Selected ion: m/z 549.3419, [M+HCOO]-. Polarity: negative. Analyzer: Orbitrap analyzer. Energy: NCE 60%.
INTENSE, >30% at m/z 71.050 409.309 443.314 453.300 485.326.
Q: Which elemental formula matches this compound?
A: C30H48O6
Q: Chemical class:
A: Triterpenoids
Q: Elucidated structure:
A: CC1CCC2(C(=O)O)CCC3(C)C(=CCC4C5(C)CC(O)C(O)C(C)(CO)C5CCC43C)C2C1(C)O
Q: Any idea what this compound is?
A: Myrianthic acid
Q: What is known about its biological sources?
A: Rubus coreanus, Rosa laevigata, Myrianthus arboreus and others
